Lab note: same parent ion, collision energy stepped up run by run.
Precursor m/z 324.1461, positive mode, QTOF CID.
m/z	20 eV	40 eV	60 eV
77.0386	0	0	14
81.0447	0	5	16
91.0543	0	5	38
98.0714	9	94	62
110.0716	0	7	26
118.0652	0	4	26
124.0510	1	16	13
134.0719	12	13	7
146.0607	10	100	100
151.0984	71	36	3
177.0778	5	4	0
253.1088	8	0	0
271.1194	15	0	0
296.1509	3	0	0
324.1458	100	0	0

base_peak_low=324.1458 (C17H18N5O2+); base_peak_high=146.0607 (C9H8NO+)
Adduct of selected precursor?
[M+H]+
Identify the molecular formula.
C17H17N5O2
Top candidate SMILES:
Cc1cc(NC(=O)Cc2ccc3c(c2)NC(=O)C3)n(CCC#N)n1
Can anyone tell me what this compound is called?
N-[1-(2-cyanoethyl)-3-methyl-1H-pyrazol-5-yl]-2-(2-oxo-2,3-dihydro-1H-indol-6-yl)acetamide
